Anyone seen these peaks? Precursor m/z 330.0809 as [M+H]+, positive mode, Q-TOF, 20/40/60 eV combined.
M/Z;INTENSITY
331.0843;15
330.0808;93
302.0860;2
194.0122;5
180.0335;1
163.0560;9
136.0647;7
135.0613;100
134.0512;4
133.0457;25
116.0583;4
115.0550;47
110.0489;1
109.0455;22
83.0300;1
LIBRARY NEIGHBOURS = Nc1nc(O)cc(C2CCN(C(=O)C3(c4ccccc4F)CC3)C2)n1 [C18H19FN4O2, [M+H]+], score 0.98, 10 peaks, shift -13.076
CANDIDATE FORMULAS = C11H18Cl2F5N (-0.1 ppm), C12H10F3N5O3 (+0.2 ppm), C17H13ClFN3O (+1.5 ppm), C17H16ClN3S (-5.2 ppm), C10H10ClF2N9 (+6.2 ppm); 71 CHNOPSFCl formulas within 10 ppm
FORMULA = C17H13ClFN3O
PRECURSOR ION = C17H14ClFN3O+
RDBE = 12
SMILES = O=C(Nc1nc2c(Cl)cccc2[nH]1)C1(c2ccccc2F)CC1
